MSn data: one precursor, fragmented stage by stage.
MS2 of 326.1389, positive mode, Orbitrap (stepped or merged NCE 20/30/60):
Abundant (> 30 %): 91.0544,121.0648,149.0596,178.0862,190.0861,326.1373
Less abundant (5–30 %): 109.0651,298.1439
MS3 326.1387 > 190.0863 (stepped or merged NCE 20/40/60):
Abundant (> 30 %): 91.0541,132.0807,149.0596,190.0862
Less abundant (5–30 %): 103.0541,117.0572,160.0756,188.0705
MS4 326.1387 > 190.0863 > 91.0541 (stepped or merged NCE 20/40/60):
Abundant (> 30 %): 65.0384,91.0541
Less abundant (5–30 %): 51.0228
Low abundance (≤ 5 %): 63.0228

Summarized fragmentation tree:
C19H20NO4+ -(C8H8O2)-> C11H12NO2+ -(C4H5NO2)-> C7H7+
1. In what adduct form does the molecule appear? [M+H-H2O]+
2. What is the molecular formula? C19H21NO5
3. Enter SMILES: Cc1ccccc1OCC(=O)NCC(C)(O)c1ccc2c(c1)OCO2
